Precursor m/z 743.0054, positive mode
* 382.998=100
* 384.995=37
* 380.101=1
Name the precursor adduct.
[2M+Na]+
What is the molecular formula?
C15H9ClN4O3S
Precursor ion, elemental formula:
C30H18Cl2N8NaO6S2+
MS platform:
Bruker timsTOF Pro 2
Which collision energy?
stepped 20/40/60 eV
Collision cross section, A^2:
253.4
